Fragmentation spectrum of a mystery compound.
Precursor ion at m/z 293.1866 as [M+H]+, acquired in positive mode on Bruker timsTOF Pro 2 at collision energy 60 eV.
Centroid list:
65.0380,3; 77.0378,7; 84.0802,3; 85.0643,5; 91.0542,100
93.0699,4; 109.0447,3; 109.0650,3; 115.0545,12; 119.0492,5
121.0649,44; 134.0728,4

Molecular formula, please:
C16H24N2O3
Resolved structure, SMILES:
C(NC(=O)NC(C)(C)c1ccccc1OC)C1CCCO1
